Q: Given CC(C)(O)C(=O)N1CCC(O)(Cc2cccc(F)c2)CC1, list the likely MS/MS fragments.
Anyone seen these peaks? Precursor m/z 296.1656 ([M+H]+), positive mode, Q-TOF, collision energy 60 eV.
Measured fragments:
70.0656	61 (C4H8N+)
77.0391	59 (C6H5+)
80.0507	120
82.0659	113 (C5H8N+)
83.0298	72
103.0544	79 (C8H7+)
109.0453	1000 (C7H6F+)
115.0547	60 (C9H7+)
123.0614	98 (C8H8F+)
124.1125	387 (C8H14N+)
127.0547	128 (C10H7+)
133.0445	115 (C9H6F+)
135.0481	77
135.0607	119 (C9H8F+)
146.0527	212 (C10H7F+)
147.0607	197 (C10H8F+)
148.0554	87
152.0620	44
153.0698	41
160.0686	50 (C11H9F+)
CCS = 170.8
